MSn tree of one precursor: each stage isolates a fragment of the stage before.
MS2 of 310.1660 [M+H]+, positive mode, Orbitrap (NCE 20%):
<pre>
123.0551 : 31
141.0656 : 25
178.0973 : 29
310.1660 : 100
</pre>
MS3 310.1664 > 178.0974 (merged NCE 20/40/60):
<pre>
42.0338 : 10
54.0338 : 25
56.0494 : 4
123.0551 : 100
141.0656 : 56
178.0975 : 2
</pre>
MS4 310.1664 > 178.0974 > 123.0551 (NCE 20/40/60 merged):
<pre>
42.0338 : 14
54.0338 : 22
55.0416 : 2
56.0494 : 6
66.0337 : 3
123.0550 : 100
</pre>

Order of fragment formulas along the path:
C17H20N5O+ -(C8H8N2)-> C9H12N3O+ -(C3H5N)-> C6H7N2O+
What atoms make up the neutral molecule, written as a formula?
C17H19N5O
Which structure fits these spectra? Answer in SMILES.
Cc1cc(C(=O)N2CC(n3c(C)nc4ccccc43)C2)nn1C
